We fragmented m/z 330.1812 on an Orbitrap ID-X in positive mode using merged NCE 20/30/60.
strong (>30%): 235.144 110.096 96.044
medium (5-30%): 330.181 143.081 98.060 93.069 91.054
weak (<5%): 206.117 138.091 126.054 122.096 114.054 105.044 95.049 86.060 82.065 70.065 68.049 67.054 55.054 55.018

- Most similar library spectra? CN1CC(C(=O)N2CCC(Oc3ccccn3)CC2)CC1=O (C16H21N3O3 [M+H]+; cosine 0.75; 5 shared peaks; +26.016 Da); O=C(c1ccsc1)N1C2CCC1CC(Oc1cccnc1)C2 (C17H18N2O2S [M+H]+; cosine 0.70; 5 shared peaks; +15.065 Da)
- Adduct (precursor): [M+H]+
- Formulas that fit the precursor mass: C18H23N3O3 (-0.1 ppm), C9H25FN7O3P (-0.4 ppm), C11H29ClN5O2P (-2.5 ppm), C12H24N7O2P (+3.1 ppm), C13H23F4N3O2 (+3.9 ppm); 17 CHNOPSFCl formulas within 5 ppm
- Formula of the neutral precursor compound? C18H23N3O3
- How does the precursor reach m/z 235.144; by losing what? C5H5NO
- IHD? 9
- Give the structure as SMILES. O=C1CCC(C(=O)N2C3CCC2CC(Oc2ccccn2)C3)CN1
